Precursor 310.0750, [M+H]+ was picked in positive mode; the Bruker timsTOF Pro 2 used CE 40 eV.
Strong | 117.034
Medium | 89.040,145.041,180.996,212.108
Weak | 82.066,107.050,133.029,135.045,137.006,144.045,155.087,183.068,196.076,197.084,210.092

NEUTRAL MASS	309.0671
FRAGMENTS	180.996 C8H5O3S+; 117.034 C8H5O+; 89.040 C7H5+
FORMULA	C14H15NO5S
RDBE	8
GROUPS	carboxylic acid, sulfonamide, benzene ring, pyrrolidine, furan
SMILES	C1(C(=O)O)CN(S(=O)(=O)c2cccc3ccoc23)CC1C
